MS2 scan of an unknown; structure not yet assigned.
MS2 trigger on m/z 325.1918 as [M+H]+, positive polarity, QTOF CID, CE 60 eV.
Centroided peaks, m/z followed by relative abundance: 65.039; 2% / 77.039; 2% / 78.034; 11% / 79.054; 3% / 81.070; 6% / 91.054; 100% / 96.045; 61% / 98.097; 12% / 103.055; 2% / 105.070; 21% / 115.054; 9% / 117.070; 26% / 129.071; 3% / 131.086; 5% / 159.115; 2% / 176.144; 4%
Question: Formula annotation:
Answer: C20H24N2O2
Question: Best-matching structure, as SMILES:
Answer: CC1(c2ccccc2)CCCN(C(=O)CCn2ccccc2=O)C1
Question: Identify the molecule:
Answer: 1-[3-(3-methyl-3-phenylpiperidin-1-yl)-3-oxopropyl]-1,2-dihydropyridin-2-one
